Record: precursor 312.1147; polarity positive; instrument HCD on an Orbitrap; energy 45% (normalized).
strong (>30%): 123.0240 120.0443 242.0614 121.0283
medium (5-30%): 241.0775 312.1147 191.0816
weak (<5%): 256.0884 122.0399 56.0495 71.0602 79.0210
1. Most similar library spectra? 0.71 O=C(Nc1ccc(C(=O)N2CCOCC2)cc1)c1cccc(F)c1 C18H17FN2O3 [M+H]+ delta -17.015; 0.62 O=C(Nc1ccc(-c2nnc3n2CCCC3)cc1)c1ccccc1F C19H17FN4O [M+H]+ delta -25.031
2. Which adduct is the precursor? [M+H]+
3. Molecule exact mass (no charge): 311.1070
4. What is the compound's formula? C17H14FN3O2
5. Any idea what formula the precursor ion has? C17H15FN3O2+
6. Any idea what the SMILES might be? CCc1nnc(-c2ccc(NC(=O)c3ccc(F)cc3)cc2)o1
